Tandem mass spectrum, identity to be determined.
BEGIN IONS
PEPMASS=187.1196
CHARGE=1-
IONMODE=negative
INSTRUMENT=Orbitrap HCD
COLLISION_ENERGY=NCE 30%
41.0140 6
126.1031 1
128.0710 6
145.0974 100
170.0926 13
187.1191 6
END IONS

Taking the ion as [M-H]-, the neutral mass is 187.1196 + 1.0073 = 188.1269 Da.
One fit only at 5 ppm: C7H16N4O2 (error -2.4 ppm, ring plus double bond equivalents 2).
So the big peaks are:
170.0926 C7H12N3O2-, loss of ammonia (H3N)
128.0710 C6H10NO2-, loss of CH5N3
41.0140 CHN2-, loss of C6H14N2O2
Cleavage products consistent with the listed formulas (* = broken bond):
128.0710 *CCCCC(N)C(=O)O
Anyone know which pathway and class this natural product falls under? Amino acids and Peptides > Small peptides
Conclusion: L-Homoarginine, C7H16N4O2, NC(N)=NCCCCC(N)C(=O)O.
